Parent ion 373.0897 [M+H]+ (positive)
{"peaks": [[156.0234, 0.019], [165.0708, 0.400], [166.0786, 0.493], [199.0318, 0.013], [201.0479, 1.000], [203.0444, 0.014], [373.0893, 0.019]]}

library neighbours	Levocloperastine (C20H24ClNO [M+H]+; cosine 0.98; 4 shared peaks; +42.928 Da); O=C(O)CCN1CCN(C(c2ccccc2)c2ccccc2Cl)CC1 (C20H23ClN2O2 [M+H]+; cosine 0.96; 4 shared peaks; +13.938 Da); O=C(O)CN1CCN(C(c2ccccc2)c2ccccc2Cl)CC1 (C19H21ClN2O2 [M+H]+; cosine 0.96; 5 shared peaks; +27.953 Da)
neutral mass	372.0812
formula	C18H17ClN4OS
fragments	166.0786 C13H10+, 165.0708 C13H9+
groups	amide; thioether; benzene ring; aryl chloride
smiles	Cn1cnnc1SCC(=O)NC(c1ccccc1)c1ccc(Cl)cc1
instrument	Bruker timsTOF Pro 2
collision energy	20/40/60 eV combined
ccs	193.9
